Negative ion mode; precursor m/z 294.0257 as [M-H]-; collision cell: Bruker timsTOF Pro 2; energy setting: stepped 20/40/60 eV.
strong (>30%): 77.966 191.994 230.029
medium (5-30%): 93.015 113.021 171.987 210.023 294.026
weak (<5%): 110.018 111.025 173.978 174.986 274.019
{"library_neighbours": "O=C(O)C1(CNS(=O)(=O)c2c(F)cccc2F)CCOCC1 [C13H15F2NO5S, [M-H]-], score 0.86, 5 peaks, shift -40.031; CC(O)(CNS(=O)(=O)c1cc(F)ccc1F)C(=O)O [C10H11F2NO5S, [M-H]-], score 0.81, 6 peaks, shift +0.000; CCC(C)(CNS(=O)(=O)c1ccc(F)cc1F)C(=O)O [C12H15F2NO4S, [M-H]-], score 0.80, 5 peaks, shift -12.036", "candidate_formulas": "C10H11F2NO5S (+1.3 ppm), C13H8ClF2N3O (+2.0 ppm), C12H8F2N3O2P (+2.6 ppm), C16H4F3N3 (-9.3 ppm), C10H12ClF2N3OS (-9.5 ppm); 55 CHNOPSFCl formulas within 10 ppm", "formula": "C10H11F2NO5S", "smiles": "CC(O)(CNS(=O)(=O)c1c(F)cccc1F)C(=O)O"}
